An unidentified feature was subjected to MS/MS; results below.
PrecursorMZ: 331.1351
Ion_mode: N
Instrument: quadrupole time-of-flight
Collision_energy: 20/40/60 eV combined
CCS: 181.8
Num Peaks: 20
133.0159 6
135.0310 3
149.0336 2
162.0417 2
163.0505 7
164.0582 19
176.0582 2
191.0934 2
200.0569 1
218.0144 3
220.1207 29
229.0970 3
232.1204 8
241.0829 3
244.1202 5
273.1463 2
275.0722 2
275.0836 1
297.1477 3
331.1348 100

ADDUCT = [M-H]-
FORMULA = C15H20N6OS
SMILES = c12nc(N(C)Cc3cnc(C)s3)[nH]c(=O)c1cnn2C(C)(C)C
